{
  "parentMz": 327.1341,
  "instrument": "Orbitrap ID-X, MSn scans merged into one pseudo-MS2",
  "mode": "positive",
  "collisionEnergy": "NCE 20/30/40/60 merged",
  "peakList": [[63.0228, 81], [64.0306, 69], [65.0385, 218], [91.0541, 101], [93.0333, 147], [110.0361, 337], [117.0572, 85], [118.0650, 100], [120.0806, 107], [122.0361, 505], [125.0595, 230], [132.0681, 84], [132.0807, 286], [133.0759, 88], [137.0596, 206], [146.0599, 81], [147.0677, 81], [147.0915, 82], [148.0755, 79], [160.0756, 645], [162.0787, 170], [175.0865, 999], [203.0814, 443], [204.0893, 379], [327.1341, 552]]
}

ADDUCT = [M+H]+
NEUTRAL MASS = 326.1267
FORMULA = C18H18N2O4
SMILES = COc1ccccc1OCC(=O)Nc1ccc2c(c1)CC(=O)N2C
